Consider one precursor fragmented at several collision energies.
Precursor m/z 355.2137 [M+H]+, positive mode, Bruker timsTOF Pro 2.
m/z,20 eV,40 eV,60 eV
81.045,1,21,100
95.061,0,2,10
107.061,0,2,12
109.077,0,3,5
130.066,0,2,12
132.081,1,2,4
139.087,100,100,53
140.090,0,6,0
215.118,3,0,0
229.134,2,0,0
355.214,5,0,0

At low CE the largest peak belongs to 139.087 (C7H11N2O+); by high CE, 81.045 (C4H5N2+) is largest.
1. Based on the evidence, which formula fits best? C20H26N4O2
2. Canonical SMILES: COCCn1cc(CN2Cc3ccccc3CC2C(=O)NC2CC2)cn1
3. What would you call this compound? (3S)-N-cyclopropyl-2-{[1-(2-methoxyethyl)-1H-pyrazol-4-yl]methyl}-1,2,3,4-tetrahydroisoquinoline-3-carboxamide
